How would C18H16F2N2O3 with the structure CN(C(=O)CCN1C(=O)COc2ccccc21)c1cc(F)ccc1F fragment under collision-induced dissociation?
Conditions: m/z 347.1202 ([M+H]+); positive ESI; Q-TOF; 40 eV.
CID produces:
107.050; 6.1 [C7H7O+] | 134.060; 100.0 [C8H8NO+] | 150.056; 5.9 | 162.056; 65.2 | 198.073; 2.4 [C10H10F2NO+] | 204.067; 6.8 [C11H10NO3+]
Ion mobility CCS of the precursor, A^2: 176.4
